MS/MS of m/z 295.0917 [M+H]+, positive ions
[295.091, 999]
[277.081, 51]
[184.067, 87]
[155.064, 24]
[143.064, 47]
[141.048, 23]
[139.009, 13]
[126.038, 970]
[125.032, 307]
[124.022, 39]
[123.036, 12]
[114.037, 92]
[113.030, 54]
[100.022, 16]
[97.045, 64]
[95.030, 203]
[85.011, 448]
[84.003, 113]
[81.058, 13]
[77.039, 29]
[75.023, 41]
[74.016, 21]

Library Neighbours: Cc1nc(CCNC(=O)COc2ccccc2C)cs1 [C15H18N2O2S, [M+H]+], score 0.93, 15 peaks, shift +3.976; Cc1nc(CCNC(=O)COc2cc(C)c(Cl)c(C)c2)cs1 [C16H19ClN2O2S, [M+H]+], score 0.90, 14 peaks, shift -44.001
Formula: C14H15FN2O2S
Fragments: 277.081 C14H14FN2OS+; 184.067 C8H12N2OS+; 143.064 C6H11N2S+; 126.038 C6H8NS+; 114.037 C5H8NS+; 97.045 C6H6F+; 95.030 C6H4F+; 75.023 C6H3+
Smiles: Cc1nc(CCNC(=O)COc2ccc(F)cc2)cs1
Instrument: Bruker timsTOF Pro 2
Collision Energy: stepped 20/40/60 eV
Ccs: 170.4
